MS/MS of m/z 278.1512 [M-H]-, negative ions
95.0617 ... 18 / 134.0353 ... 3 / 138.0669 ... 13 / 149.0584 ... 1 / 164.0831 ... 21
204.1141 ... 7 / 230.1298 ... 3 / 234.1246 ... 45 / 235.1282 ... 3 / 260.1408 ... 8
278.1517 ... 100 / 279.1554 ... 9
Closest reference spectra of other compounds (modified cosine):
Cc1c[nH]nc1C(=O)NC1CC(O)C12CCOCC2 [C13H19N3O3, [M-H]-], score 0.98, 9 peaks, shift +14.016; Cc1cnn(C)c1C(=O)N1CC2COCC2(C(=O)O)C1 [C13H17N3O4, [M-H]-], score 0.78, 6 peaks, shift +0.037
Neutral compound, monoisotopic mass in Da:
279.1583
Q: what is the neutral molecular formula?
C14H21N3O3
What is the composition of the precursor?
C14H20N3O3-
Connectivity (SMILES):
c1(C)c(C(=O)NC2CC(O)C23CCOCC3)n[nH]c1C
Instrument:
Bruker timsTOF Pro 2
Collision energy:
20/40/60 eV combined
Collision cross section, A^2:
171.4
